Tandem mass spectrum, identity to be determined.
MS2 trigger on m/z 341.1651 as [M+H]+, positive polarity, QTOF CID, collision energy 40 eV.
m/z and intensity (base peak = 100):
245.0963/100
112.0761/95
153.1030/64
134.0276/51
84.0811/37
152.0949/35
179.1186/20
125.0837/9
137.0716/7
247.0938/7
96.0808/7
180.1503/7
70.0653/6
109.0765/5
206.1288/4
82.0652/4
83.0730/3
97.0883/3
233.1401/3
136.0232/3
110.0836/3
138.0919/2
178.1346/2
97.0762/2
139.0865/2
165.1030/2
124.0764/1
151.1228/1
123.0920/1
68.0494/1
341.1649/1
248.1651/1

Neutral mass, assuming [M+H]+: 341.1651 - 1.0073 = 340.1578 Da.
Formula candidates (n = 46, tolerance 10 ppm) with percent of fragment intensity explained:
C13H18F2N8O +1.9 ppm, 100%
C15H24N4O3S +2.7 ppm, 100%
C13H21FN8S -4.6 ppm, 99%
Candidates C15H24N4O3S and C13H18F2N8O explain the spectrum equally; C15H24N4O3S is correct (+2.7 ppm, RDBE 6).
Reading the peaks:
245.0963 C10H17N2O3S+, loss of C5H8N2
179.1186 C10H15N2O+, loss of C5H10N2O2S
153.1030 C8H13N2O+, loss of C7H12N2O2S
152.0949 C8H12N2O+, loss of C7H13N2O2S
134.0276 C4H8NO2S+, loss of C11H17N3O
112.0761 C6H10NO+, loss of C9H15N3O2S
84.0811 C5H10N+, loss of C10H15N3O3S
Which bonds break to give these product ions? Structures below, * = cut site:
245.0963 *CC1CCCN1C(=O)CN1CCCS1(=O)=O
134.0276 *CN1CCCS1(=O)=O
84.0811 *CC1CCCN1*
Our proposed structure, Cc1cc(C)n(CC2CCCN2C(=O)CN2CCCS2(=O)=O)n1, matches the formula C15H24N4O3S.
